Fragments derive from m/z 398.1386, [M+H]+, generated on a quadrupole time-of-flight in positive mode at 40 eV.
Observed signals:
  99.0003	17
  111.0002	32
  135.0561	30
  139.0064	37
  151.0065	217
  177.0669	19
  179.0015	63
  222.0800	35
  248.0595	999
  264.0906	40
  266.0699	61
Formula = C20H20ClN5O2
Groups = amide, benzene ring, pyridine, aryl chloride
Name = 1-(2-chlorophenyl)-3-{7-methyl-1H,2H,3H-pyrido[2,3-b][1,4]oxazine-1-carbonyl}-5-propyl-1H-1,2,4-triazole
Smiles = Cc1cnc2c(c1)N(C(=O)c1nc(CCC)n(-c3ccccc3Cl)n1)CCO2
